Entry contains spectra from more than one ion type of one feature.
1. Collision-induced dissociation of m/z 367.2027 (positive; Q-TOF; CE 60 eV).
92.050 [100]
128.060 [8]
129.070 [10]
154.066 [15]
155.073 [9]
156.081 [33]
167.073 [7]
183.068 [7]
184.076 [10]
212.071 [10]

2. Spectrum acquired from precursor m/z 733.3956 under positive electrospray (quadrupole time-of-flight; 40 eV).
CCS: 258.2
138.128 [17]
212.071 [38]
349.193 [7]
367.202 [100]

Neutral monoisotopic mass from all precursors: 366.1954 from 367.2027 as [M+H]+, 366.1942 from 733.3956 as [2M+H]+.
Formula:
C22H26N2O3
What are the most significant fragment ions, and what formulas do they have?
from the [M+H]+ precursor, 212.071 C13H10NO2+, 184.076 C12H10NO+, 156.081 C11H10N+, 154.066 C11H8N+, 92.050 C6H6N+
Top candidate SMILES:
O=C(c1cccc(OCc2cccnc2)c1)N1CCC(O)C2CCCCC21
So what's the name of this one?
1-{3-[(pyridin-3-yl)methoxy]benzoyl}-decahydroquinolin-4-ol
